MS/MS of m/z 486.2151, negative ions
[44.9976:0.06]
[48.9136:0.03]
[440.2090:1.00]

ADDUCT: [M+HCOO]-
FORMULA: C26H27N5O2
NEUTRAL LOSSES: CH2O2 (formic acid from the adduct) to 440.2090
SMILES: COc1ccccc1C(=O)N1CCCC2(C1)Nc1cccnc1N=C2NCc1ccccc1
INSTRUMENT: Orbitrap ID-X
COLLISION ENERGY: NCE 15%
